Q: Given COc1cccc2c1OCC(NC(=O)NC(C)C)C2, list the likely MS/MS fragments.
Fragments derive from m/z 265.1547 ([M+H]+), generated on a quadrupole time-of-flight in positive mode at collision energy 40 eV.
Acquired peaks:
77.039	141
79.055	101
91.055	124
103.055	888
105.071	339
109.065	144
120.057	107
122.037	161
131.050	347
135.081	490
137.061	999
163.076	435
CCS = 162.8
